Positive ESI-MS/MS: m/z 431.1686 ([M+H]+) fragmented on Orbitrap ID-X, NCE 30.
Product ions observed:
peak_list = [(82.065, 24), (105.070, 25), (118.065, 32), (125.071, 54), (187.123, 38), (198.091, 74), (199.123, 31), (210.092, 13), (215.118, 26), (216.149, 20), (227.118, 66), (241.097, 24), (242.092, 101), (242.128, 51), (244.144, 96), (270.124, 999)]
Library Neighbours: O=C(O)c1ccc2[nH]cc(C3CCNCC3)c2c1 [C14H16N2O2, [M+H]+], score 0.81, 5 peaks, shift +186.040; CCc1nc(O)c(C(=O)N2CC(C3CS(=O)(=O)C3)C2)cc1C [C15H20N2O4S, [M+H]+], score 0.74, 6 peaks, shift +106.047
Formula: C22H21F3N4O2
Fragments: 270.124 C15H16N3O2+, 244.144 C14H18N3O+, 242.092 C13H12N3O2+
Smiles: Cc1cccc(C2=NC3(CCN(C(=O)Nc4ccccc4C(F)(F)F)CC3)NC2=O)c1
